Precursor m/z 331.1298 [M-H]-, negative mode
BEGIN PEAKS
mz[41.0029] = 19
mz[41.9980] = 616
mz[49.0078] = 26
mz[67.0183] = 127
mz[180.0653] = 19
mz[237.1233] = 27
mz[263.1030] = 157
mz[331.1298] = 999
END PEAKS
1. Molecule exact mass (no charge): 332.1372
2. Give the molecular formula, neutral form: C17H20N2O5
3. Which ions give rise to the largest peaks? 263.1030 C13H15N2O4-; 67.0183 C4H3O-; 41.9980 CNO-
4. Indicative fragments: 41.9980 = cyanate
5. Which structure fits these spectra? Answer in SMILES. C(=O)(NCCCNC(=O)c1cc(OC)cc(OC)c1)c1ccco1
6. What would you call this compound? N-{3-[(3,5-dimethoxybenzoyl)amino]propyl}-2-furamide
7. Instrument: Orbitrap ID-X
8. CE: NCE 20/30/60 merged
